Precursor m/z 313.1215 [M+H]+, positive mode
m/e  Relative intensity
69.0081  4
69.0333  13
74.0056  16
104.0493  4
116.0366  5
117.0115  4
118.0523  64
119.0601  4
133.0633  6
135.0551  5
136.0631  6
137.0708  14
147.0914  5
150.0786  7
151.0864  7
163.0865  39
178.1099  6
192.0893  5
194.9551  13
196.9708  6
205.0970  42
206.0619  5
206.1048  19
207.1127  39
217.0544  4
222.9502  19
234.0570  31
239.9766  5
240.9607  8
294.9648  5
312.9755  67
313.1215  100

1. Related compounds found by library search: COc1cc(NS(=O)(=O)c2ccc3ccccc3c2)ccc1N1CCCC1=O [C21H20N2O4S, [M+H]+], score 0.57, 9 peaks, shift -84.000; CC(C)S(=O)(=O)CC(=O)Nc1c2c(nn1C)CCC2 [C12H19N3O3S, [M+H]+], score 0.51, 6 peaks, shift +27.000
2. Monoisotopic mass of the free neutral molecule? 312.1144
3. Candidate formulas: C14H20N2O4S (-0.5 ppm), C12H14F2N6O2 (-1.3 ppm), C15H13FN6O (+2.4 ppm), C15H21FN2S2 (+3.9 ppm); 24 CHNOPSFCl formulas within 5 ppm
4. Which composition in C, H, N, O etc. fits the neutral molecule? C14H20N2O4S
5. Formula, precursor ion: C14H21N2O4S+
6. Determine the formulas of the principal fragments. 234.0570 C12H12NO2S+; 207.1127 C11H15N2O2+; 206.1048 C11H14N2O2+; 205.0970 C11H13N2O2+; 163.0865 C9H11N2O+; 137.0708 C7H9N2O+; 118.0523 C7H6N2+; 74.0056 C2H4NS+
7. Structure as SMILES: COc1cc(NS(=O)(=O)C(C)C)ccc1N1CCCC1=O
8. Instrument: Orbitrap ID-X
9. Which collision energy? stepped or merged NCE 20/30/45/60
